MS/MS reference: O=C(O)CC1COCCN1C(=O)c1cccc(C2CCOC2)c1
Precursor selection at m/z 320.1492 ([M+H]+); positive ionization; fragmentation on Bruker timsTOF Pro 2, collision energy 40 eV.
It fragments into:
M/Z  int  assignment
91.0541  0.094  C7H7+
119.0495  0.155  C8H7O+
147.0808  0.079  C10H11O+
175.0758  1.000  C11H11O2+
Ion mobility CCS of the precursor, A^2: 172.4
